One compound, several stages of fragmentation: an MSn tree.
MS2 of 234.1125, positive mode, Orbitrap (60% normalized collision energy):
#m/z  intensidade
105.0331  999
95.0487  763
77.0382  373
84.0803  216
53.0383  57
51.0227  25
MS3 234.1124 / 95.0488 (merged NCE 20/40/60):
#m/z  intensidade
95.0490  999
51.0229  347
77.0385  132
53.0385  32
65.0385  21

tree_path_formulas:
C13H16NO3+, minus C7H9NO2 gives C6H7O+
adduct	[M+H]+
formula	C13H15NO3
name	1-benzoyl-2-methylpyrrolidine-2-carboxylic acid
smiles	CC1(C(=O)O)CCCN1C(=O)c1ccccc1
